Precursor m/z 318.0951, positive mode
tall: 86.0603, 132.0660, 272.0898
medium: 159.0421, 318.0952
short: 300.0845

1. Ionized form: [M+H]+
2. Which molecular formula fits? C14H14F3NO4
3. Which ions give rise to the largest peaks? 300.0845 C14H13F3NO3+, 272.0898 C13H13F3NO2+, 159.0421 C8H6F3+, 132.0660 C5H10NO3+, 86.0603 C4H8NO+
4. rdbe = 7
5. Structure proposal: O=C(O)C1COCCN1C(=O)Cc1ccc(C(F)(F)F)cc1
6. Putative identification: 4-{2-[4-(trifluoromethyl)phenyl]acetyl}morpholine-3-carboxylic acid
7. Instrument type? Bruker timsTOF Pro 2
8. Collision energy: 20 eV
9. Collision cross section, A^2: 169.3
